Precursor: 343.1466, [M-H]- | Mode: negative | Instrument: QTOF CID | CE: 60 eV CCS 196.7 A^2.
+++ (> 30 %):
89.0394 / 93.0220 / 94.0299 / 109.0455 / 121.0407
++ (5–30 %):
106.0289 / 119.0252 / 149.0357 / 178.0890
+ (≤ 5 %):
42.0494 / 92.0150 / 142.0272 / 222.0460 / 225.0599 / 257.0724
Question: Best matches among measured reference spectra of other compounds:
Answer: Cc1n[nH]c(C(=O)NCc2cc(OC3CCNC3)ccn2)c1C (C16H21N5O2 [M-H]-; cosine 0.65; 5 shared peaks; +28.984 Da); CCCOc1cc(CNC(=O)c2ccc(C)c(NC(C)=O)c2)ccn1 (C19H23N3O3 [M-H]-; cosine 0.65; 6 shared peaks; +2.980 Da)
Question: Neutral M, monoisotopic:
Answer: 344.1536
Question: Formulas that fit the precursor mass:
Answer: C19H21FN2O3 (+0.7 ppm), C14H27F2O5P (-7.4 ppm), C12H24N8S2 (-7.7 ppm); 62 CHNOPSFCl formulas within 10 ppm
Question: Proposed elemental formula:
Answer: C19H21FN2O3
Question: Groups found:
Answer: amide, benzene ring, pyridine, aryl fluoride
Question: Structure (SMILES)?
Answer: Cc1ccc(C(=O)NCc2ccnc(OC3CCOCC3)c2)cc1F
